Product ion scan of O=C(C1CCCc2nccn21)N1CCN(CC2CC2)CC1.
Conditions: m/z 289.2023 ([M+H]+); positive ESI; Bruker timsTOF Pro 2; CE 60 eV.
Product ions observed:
121.0764 = 100 C7H9N2+
119.0608 = 25 C7H7N2+
106.0529 = 23 C6H6N2+
81.0451 = 22 C4H5N2+
107.0602 = 14 C6H7N2+
149.0720 = 5 C8H9N2O+
82.0526 = 5 C4H6N2+
95.0608 = 4 C5H7N2+
81.0337 = 4 C5H5O+
94.0653 = 3 C6H8N+
123.0919 = 3 C7H11N2+
Collision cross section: 175.6
